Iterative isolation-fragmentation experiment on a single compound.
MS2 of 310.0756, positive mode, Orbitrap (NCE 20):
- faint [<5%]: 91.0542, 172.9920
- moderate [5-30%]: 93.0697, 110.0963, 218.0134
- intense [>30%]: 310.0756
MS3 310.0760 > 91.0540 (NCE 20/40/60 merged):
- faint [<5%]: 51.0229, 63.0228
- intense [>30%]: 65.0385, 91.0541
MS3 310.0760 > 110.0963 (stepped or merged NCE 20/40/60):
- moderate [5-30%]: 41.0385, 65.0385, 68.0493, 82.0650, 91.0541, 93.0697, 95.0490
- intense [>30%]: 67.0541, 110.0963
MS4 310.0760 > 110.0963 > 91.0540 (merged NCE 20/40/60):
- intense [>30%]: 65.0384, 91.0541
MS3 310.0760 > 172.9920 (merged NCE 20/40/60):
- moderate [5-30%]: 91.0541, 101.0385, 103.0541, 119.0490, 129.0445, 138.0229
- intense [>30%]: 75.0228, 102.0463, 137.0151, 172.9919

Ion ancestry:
C16H18Cl2NO+ -(C9H11Cl2NO)-> C7H7+
C16H18Cl2NO+ -(C9H6Cl2O)-> C7H12N+ -(H5N)-> C7H7+
C16H18Cl2NO+ -(C8H11NO)-> C8H7Cl2+
ADDUCT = [M+H]+
FORMULA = C16H17Cl2NO
SMILES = O=C(CCc1ccc(Cl)cc1Cl)N1C2C=CCC1CC2
